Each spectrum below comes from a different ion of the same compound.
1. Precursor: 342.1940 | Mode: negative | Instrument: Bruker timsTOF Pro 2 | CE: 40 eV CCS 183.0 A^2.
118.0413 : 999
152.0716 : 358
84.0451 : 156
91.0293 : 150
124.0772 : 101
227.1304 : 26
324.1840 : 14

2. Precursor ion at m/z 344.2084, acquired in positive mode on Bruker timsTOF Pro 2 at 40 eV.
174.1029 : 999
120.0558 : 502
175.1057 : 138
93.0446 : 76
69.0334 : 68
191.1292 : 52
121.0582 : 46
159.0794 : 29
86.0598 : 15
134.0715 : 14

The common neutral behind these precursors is 343.2013 from 342.1940 as [M-H]-, 343.2011 from 344.2084 as [M+H]+.
Molecular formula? C18H25N5O2. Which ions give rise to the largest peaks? from the [M+H]+ precursor, 191.1292 C10H15N4+; 174.1029 C10H12N3+; 120.0558 C6H6N3+; 93.0446 C5H5N2+; 69.0334 C4H5O+. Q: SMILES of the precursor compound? CC(C)C(NC(=O)CCCNC(=O)C1CC1)c1nnc2ccccn12.
